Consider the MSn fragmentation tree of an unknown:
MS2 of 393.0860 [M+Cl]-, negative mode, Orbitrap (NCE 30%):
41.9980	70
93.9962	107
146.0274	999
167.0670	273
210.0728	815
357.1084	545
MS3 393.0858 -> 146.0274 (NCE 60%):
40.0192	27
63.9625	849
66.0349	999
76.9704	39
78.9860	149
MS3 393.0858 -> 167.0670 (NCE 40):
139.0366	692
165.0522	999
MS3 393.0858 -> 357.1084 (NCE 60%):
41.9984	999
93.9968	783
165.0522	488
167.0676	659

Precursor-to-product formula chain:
C16H20ClF2N2O3S- -(C11H12ClF2NO)-> C5H8NO2S-
C16H20ClF2N2O3S- -(ClH)-> C16H19F2N2O3S-
MolecularFormula:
C16H20F2N2O3S
Identify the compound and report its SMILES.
CC1(c2ccc(F)c(F)c2)CC1C(=O)NC1CC(NS(C)(=O)=O)C1
